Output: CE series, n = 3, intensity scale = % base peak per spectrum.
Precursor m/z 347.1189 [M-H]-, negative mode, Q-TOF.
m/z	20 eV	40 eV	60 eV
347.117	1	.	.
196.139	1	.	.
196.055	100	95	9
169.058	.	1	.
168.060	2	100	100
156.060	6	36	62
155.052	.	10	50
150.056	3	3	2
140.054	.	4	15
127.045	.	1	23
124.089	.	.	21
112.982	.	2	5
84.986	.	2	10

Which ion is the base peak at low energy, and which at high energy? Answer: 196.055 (C8H10N3OS-) and 168.060 (C7H10N3S-), respectively.
1. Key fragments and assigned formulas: 196.055 C8H10N3OS-; 168.060 C7H10N3S-
2. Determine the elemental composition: C16H20N4O3S
3. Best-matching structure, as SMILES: COc1ccc(C(=O)NC(=O)CSc2n[nH]c(C(C)(C)C)n2)cc1
